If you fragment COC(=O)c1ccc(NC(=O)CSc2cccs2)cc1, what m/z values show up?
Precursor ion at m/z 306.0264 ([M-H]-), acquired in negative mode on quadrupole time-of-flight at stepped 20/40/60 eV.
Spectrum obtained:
114.9678:100[C4H3S2-] 306.0264:51[C14H12NO3S2-] 82.9952:22[C4H3S-] 150.0558:11[C8H8NO2-] 232.0436:8 154.9628:7[C6H3OS2-] 128.9835:6[C5H5S2-] 91.0420:6 190.0509:5[C10H8NO3-] 135.0323:5 113.9596:4[C4H2S2-] 131.0372:4[C8H5NO-] 167.0167:3 80.9797:2[C4HS-]
Collision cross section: 194.1
